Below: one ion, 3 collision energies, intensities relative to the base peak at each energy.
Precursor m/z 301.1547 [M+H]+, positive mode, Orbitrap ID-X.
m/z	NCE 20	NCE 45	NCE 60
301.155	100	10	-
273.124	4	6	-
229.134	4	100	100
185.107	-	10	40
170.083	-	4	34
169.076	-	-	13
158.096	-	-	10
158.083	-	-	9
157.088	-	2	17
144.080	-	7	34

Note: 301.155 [C17H21N2O3+] is the top peak at low CE, replaced by 229.134 [C14H17N2O+] once the energy is high.
What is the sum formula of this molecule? C17H20N2O3
Putative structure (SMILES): CCOC(=O)c1cnc2ccc(C)cc2c1N1CCOCC1
